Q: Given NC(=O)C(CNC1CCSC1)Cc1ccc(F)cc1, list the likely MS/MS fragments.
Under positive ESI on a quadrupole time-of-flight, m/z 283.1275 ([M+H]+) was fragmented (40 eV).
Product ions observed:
{85.011, 8} [C4H5S+] {87.026, 100} [C4H7S+] {109.045, 2} [C7H6F+] {116.053, 27} [C5H10NS+]
Ion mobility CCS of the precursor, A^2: 160.4
